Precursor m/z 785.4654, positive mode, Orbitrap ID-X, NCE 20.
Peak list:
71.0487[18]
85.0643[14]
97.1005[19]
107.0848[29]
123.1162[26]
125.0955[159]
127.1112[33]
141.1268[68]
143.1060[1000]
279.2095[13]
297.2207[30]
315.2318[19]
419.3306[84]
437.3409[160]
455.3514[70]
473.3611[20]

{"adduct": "[M+H]+", "formula": "C41H68O14", "smiles": "CC(C)(O)C1CCC(C)(C2C(O)CC3(C)C4CC(OC5OC(CO)C(O)C(O)C5O)C5C(C)(C)C(OC6OCC(O)C(O)C6O)CCC56CC46CCC23C)O1", "name": "Astragaloside IV", "main_family": "Fabaceae"}
